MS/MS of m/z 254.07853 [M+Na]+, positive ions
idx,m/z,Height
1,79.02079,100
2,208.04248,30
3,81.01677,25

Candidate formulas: C13H13NO3 (-1.0 ppm), C8H14ClN5O (+2.7 ppm), C8H13F4NO2 (+4.6 ppm); 7 CHNOPSFCl formulas within 5 ppm. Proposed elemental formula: C13H13NO3. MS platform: Orbitrap ID-X. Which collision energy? NCE 30.
